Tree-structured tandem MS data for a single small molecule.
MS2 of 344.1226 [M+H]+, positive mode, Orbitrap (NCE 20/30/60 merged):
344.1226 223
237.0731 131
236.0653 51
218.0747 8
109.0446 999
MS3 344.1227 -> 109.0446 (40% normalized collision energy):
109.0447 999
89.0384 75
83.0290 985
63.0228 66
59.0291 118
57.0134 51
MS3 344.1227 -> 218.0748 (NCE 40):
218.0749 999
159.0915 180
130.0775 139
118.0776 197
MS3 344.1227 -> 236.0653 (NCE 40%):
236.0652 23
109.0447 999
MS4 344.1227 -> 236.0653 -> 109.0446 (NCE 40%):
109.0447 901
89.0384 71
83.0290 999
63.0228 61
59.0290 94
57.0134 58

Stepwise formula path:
C18H19FN3OS+ -(C11H13N3OS)-> C7H6F+
C18H19FN3OS+ -(C7H7FO)-> C11H12N3S+
C18H19FN3OS+ -(C7H8O)-> C11H11FN3S+ -(C4H5N3S)-> C7H6F+
Q: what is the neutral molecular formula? C18H18FN3OS
Proposed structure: Cc1ccccc1OCc1nnc(SCc2ccc(F)cc2)n1C
